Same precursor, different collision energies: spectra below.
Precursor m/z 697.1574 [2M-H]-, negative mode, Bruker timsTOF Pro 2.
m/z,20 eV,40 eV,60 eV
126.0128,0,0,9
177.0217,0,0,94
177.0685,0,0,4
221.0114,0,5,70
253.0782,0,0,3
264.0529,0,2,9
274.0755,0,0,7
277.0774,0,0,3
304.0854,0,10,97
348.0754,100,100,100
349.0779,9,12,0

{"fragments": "348.0754 C16H15ClN3O4-, 304.0854 C15H15ClN3O2-, 177.0217 C9H6ClN2-", "formula": "C16H16ClN3O4", "smiles": "C(C(=O)O)C1CN(C(=O)c2cnn(-c3ccc(Cl)cc3)c2)CCO1"}
